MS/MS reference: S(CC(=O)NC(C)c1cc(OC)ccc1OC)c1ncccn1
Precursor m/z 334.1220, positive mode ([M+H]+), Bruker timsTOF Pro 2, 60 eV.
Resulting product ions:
{"data": [[77.038,51,"C6H5+"],[79.054,41,"C6H7+"],[79.057,8],[91.054,12,"C7H7+"],[103.055,44,"C8H7+"],[105.070,55,"C8H9+"],[107.049,9,"C7H7O+"],[125.017,24,"C5H5N2S+"],[135.045,100,"C8H7O2+"],[150.068,76]]}
Collision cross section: 181.3
